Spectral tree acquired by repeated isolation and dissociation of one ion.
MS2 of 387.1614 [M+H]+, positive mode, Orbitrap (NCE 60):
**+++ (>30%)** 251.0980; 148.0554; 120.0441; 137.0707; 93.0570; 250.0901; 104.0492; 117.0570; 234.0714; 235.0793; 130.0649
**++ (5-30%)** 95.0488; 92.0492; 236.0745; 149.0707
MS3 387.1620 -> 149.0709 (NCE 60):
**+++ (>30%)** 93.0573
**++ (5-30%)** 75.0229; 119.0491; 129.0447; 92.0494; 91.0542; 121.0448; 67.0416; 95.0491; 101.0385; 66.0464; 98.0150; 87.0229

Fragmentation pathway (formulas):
C23H20FN4O+ -(C15H11FN2)-> C8H9N2O+
What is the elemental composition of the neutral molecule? C23H19FN4O. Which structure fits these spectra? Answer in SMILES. O=C(Cc1cccnc1)NCc1cn(-c2ccccc2)nc1-c1ccc(F)cc1.
